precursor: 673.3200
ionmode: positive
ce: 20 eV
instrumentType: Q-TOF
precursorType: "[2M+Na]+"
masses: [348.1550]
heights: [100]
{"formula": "C16H19N7O", "fragments": "348.1550 C16H19N7NaO+"}
